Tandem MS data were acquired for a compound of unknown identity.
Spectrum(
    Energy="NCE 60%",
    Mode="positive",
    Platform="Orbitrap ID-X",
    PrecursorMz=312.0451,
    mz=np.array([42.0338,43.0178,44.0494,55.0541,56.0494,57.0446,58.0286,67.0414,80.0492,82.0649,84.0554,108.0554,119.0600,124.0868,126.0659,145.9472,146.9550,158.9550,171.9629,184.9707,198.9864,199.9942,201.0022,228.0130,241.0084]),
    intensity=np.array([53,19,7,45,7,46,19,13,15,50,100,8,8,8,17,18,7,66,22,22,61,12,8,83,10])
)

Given [M+H]+, one obtains M = 312.0451 - 1.0073 = 311.0378 Da.
Allowing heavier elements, C11H14BrN5O fits at -1.1 ppm (RDBE 7).
Which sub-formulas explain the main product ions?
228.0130 C8H11BrN3+, loss of C3H4N2O
198.9864 C7H8BrN2+, loss of C4H7N3O
184.9707 C6H6BrN2+, loss of C5H9N3O
158.9550 C4H4BrN2+, loss of C7H11N3O
84.0554 C3H6N3+, loss of C8H9BrN2O
82.0649 C5H8N+, loss of C6H7BrN4O
57.0446 C2H5N2+, loss of C9H10BrN3O
55.0541 C4H7+, loss of C7H8BrN5O
42.0338 C2H4N+, loss of C9H11BrN4O
It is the C11H14BrN5O compound drawn as Cc1nc(CN2CC(Cn3cc(Br)cn3)C2)no1.
